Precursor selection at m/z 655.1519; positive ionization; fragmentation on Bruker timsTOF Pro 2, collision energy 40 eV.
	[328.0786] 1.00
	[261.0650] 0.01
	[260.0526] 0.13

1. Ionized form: [2M+H]+
2. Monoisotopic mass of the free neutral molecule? 327.0711
3. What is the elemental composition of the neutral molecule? C13H17N3O3S2
4. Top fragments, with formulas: 328.0786 C13H18N3O3S2+
